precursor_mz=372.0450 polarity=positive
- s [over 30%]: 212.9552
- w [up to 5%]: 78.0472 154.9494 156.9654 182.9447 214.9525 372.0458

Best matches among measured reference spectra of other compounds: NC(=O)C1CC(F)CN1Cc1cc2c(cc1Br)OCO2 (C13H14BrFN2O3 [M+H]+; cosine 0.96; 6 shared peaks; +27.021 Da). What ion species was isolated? [M+H]+. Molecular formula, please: C15H18BrNO5. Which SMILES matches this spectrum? O=C(O)CC1(NCc2cc3c(cc2Br)OCO3)CCOCC1. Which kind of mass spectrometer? Bruker timsTOF Pro 2. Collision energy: 20/40/60 eV combined. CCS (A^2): 172.1.
